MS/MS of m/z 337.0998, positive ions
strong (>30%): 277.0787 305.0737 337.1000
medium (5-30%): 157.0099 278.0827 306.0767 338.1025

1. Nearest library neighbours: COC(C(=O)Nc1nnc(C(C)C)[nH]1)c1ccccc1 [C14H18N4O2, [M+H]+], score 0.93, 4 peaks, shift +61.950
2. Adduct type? [M+H]+
3. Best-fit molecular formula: C16H14F2N2O4
4. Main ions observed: 305.0737 C15H11F2N2O3+, 277.0787 C14H11F2N2O2+, 157.0099 C7H3F2O2+
5. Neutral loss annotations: CH4O (methanol) to 305.0737
6. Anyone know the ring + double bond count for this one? 10
7. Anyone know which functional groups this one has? amide; phenol; methoxy; carbamate; benzene ring; aryl fluoride
8. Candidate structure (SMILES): COC(=O)N(C)c1ccc(NC(=O)c2c(F)ccc(O)c2F)cc1
9. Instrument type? Bruker timsTOF Pro 2
10. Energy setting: 20 eV
11. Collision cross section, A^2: 180.9
